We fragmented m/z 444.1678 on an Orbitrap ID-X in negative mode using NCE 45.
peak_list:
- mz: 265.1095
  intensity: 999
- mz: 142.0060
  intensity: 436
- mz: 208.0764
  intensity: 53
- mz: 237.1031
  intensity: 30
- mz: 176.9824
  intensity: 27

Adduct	[M-H]-
Neutral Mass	445.1750
Formula	C24H23N5O4
Fragments	265.1095 C15H13N4O-
Groups	methoxy; urea; benzene ring; pyrazole; pyrimidine
Smiles	c1ccc(-c2cc3nc4c(c(=O)n3[nH]2)CCN(C(=O)Nc2cc(OC)cc(OC)c2)C4)cc1
